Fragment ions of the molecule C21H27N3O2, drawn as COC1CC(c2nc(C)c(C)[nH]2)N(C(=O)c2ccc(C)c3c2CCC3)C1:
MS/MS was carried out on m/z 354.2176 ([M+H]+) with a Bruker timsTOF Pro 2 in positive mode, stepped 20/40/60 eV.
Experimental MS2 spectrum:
- abundant (30-100%): 147.092 / 354.218 / 159.081
- less abundant (5-30%): 131.086 / 91.055 / 116.063
- low abundance (0-5%): 322.192 / 129.070 / 132.069 / 115.055
CCS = 190.9
